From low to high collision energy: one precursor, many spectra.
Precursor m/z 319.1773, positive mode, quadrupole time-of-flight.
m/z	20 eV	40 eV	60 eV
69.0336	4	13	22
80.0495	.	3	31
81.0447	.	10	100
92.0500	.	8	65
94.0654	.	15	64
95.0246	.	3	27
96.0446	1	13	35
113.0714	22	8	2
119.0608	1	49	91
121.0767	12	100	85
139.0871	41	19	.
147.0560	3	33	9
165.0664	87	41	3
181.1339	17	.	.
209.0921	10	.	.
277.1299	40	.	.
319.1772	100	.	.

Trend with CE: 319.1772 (C16H23N4O3+) dominant early, 81.0447 (C4H5N2+) dominant late.
Adduct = [M+H]+
Formula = C16H22N4O3
Smiles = n1oc(CNC(=O)C2CCOC2c2ccnn2C(C)C)cc1C
